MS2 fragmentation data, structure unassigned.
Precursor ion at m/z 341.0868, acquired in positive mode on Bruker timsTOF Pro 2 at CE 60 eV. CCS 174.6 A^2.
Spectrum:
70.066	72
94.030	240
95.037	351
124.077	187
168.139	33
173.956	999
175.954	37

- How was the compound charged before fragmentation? [M+H]+
- Single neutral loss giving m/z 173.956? C10H17NO
- Can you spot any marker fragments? 70.066 = pyrrolinium (proline/pyrrolidine immonium)
- What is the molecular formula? C15H21BrN2O2
- Key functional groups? amide, pyridine, pyrrolidine, aryl bromide
- Structure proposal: CCC(CC)C(=O)N1CCC(Oc2cncc(Br)c2)C1
